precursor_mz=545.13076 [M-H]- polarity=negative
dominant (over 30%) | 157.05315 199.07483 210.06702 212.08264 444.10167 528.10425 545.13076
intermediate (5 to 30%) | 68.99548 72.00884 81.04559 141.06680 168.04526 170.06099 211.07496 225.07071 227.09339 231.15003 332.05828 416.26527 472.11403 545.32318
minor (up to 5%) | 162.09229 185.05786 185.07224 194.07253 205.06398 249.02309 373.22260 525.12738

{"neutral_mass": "546.1394", "formula": "C25H22ClF3N6O3", "fragments": "528.10425 C25H18ClF3N5O3-, 212.08264 C12H10N3O-, 210.06702 C12H8N3O-, 81.04559 C4H5N2-, 72.00884 C2H2NO2-", "neutral_losses": "H3N (ammonia) to 528.10425", "class": "Carboxylic acids and derivatives / Amino acids, peptides, and analogues", "smiles": "Cc1ccn(-c2cc(Cl)ccc2C(Oc2cc(-c3ccc(CC(N)C(=O)O)cc3)nc(N)n2)C(F)(F)F)n1", "name": "Telotristat", "instrument": "Orbitrap ID-X", "collision_energy": "merged NCE 20/30/60"}
